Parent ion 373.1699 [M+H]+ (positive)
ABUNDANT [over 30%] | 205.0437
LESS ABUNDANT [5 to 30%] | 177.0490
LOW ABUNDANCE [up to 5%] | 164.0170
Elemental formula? C19H24N4O2S. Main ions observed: 205.0437 C10H9N2OS+; 177.0490 C9H9N2S+. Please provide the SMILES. Cc1cc(C(=O)N2CCC3(CCN(C)C3=O)CC2)c(C)n1-c1nccs1. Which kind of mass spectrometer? Bruker timsTOF Pro 2. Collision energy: 40 eV. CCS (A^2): 191.0.
